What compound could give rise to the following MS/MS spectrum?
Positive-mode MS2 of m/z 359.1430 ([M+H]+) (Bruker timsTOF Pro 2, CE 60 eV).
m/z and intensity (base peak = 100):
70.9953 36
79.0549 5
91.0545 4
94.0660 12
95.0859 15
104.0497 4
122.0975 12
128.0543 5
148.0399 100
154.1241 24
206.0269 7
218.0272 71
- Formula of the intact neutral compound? C19H22N2O3S
- What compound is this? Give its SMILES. O=C(O)c1ccc(-c2nc(CN3CC4CCC(O)CC4C3)cs2)cc1
